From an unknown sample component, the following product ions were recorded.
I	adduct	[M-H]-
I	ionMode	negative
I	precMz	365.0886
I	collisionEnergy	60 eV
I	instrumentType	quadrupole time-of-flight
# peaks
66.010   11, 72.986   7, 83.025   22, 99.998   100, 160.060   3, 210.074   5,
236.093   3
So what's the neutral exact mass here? 366.0951
Write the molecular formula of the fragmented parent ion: C19H14FN4OS-
Note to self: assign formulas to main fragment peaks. 210.074 C14H9FN-; 99.998 C2H2N3S-
What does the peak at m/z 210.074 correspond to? C14H9FN-
For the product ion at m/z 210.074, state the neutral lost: C5H5N3OS
MolecularFormula: C19H15FN4OS
Ring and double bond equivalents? 14
Groups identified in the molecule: amide; benzene ring; indole; aryl fluoride
Which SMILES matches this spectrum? O=C(CCc1c(-c2ccccc2)[nH]c2ccc(F)cc12)Nc1nncs1
